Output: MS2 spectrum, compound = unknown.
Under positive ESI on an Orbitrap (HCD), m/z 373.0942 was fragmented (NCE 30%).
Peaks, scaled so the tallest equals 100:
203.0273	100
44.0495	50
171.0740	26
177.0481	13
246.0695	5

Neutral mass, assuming [M+H]+: 373.0942 - 1.0073 = 372.0869 Da.
formula_candidates=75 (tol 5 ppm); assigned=C15H15F3N4O2S; error=+0.4 ppm; rdbe=9
The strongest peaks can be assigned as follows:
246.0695 C12H12N3OS+, loss of C3H4F3NO
203.0273 C10H7N2OS+, loss of C5H9F3N2O
177.0481 C9H9N2S+, loss of C6H7F3N2O2
171.0740 C5H10F3N2O+, loss of C10H6N2OS
44.0495 C2H6N+, loss of C13H10F3N3O2S
Substructures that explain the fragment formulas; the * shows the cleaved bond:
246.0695 *C(C)NC(=O)Nc1csnc1-c1ccccc1
203.0273 *C(=O)Nc1csnc1-c1ccccc1
177.0481 *Nc1csnc1-c1ccccc1
171.0740 *NC(C)C(=O)NCC(F)(F)F
Output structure CC(NC(=O)Nc1csnc1-c1ccccc1)C(=O)NCC(F)(F)F, formula C15H15F3N4O2S.
